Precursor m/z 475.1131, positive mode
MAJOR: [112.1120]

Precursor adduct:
[M+H]+
Neutral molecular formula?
C22H24BrFN4O2
Label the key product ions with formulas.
112.1120 C7H14N+
Compound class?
Organoheterocyclic compounds > Diazanaphthalenes > Benzodiazines
Compound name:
Vandetanib
Structure, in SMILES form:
COc1cc2c(Nc3ccc(Br)cc3F)ncnc2cc1OCC1CCN(C)CC1
Instrument:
Orbitrap ID-X
Collision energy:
stepped or merged NCE 15/20/60
